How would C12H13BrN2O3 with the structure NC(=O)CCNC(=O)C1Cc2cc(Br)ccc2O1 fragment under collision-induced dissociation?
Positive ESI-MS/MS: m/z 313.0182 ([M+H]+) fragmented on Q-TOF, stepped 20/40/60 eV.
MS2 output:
| m/z | rel. int. | ion |
|---|---|---|
| 72.045 | 5 | C3H6NO+ |
| 89.039 | 6 | C7H5+ |
| 90.046 | 6 | C7H6+ |
| 118.041 | 87 | C8H6O+ |
| 168.966 | 8 | C7H6Br+ |
| 196.960 | 35 | C8H6BrO+ |
| 241.982 | 4 | C9H9BrNO2+ |
| 253.982 | 41 | C10H9BrNO2+ |
| 295.992 | 100 | C12H11BrNO3+ |
